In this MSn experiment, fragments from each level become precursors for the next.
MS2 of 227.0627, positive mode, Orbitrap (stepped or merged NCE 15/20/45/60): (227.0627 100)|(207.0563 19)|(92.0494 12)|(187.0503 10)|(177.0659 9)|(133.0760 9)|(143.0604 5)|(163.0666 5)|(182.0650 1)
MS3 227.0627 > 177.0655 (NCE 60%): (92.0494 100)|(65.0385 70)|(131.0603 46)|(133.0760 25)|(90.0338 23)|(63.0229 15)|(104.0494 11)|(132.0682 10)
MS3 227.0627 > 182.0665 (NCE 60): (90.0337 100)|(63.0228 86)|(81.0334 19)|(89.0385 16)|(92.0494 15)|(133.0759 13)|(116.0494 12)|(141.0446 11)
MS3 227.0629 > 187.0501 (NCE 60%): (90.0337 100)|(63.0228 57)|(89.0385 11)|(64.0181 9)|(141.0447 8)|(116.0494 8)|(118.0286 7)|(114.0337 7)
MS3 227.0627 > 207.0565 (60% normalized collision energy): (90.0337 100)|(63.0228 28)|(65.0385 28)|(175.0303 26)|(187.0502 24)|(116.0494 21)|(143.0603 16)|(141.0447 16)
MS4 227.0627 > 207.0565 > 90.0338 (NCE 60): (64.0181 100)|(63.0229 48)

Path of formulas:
C10H9F2N2O2+ -(CF2)-> C9H9N2O2+
C10H9F2N2O2+ -(F2H2)-> C10H7N2O2+
C10H9F2N2O2+ -(FH)-> C10H8FN2O2+
- Anyone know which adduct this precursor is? [M+H]+
- What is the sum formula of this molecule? C10H8F2N2O2
- Annotated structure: Cn1c(C(F)F)nc2cc(C(=O)O)ccc21
